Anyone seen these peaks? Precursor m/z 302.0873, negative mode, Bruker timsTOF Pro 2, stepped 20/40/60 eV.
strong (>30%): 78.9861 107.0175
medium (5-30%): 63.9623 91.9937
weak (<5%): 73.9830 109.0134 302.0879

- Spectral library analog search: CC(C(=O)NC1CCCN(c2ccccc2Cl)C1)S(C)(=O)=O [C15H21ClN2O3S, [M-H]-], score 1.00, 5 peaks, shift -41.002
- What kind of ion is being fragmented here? [M-H]-
- Which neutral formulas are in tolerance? C13H18FNO4S (+1.7 ppm), C14H14FN5S (-2.7 ppm), C8H22ClN5OS2 (-2.8 ppm), C10H17ClF3N3O2 (-5.2 ppm); 43 CHNOPSFCl formulas within 10 ppm
- Give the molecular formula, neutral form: C13H18FNO4S
- What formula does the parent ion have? C13H17FNO4S-
- Resolved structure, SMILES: CC(NC(=O)C(C)S(C)(=O)=O)c1cc(F)ccc1OC
